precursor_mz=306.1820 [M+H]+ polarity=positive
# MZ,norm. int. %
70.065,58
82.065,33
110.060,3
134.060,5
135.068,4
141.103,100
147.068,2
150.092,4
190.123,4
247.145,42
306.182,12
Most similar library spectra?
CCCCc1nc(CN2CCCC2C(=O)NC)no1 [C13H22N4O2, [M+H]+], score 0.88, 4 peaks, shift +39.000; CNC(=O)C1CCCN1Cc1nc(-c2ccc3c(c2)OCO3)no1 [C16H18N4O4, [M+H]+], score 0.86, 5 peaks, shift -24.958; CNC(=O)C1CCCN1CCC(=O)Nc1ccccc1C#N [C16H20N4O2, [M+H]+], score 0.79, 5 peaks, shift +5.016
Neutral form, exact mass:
305.1739
Write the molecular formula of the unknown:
C16H23N3O3
Structural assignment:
CNC(=O)C1CCCN1CC(=O)Nc1cc(C)ccc1OC
Which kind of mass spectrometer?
Bruker timsTOF Pro 2
Collision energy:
20/40/60 eV combined
Collision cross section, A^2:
176.7
